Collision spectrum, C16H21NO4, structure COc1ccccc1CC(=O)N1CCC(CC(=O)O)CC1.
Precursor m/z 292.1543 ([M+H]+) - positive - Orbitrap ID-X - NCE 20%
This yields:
x = np.array([121.0644, 126.0909, 144.1015, 292.1545])
height = np.array([23, 5, 100, 92])
